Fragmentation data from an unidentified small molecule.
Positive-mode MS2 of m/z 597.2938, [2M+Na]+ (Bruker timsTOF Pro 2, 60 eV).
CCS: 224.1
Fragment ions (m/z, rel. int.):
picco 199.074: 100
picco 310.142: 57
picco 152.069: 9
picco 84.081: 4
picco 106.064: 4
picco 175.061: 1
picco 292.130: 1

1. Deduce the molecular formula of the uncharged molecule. C17H21NO3
2. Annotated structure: C1(CC(=O)N2CCCCC2C(=O)O)CCc2ccccc21
